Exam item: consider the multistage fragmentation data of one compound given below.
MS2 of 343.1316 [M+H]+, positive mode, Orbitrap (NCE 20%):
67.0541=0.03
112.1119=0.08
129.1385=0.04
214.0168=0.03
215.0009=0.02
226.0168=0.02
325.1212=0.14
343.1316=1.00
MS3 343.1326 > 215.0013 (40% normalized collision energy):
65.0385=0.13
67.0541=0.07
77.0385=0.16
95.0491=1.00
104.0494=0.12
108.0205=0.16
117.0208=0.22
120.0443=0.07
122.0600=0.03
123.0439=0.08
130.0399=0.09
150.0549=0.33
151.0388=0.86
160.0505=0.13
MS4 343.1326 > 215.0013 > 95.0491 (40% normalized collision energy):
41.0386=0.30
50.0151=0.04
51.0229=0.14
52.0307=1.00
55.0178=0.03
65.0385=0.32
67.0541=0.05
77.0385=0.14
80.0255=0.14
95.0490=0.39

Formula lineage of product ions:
C15H23N2O5S+ -(C7H16N2)-> C8H7O5S+ -(C2O4S)-> C6H7O+
1. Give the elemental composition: C15H22N2O5S
2. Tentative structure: c1(C(=O)O)ccc(OC)cc1S(=O)(=O)NCC1CC(N(C)C)C1
